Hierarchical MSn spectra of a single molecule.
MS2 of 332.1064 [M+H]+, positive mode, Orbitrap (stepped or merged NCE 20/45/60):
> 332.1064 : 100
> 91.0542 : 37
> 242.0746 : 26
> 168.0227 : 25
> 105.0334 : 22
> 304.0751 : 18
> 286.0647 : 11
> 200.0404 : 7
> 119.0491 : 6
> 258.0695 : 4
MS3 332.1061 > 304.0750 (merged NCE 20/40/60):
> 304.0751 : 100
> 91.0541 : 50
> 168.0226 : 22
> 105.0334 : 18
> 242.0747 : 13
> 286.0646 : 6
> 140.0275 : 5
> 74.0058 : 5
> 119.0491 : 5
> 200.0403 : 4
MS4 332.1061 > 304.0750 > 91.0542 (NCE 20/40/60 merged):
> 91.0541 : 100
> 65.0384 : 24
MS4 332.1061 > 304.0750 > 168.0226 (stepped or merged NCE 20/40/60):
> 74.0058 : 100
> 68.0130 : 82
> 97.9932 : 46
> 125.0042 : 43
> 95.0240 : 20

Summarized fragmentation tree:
C16H18N3O3S+ -(C2H4)-> C14H14N3O3S+ -(C7H7N3O3S)-> C7H7+
C16H18N3O3S+ -(C2H4)-> C14H14N3O3S+ -(C8H8O2)-> C6H6N3OS+
formula: C16H17N3O3S
smiles: CCOC(=O)c1cnc(SC)nc1NCC(=O)c1ccccc1
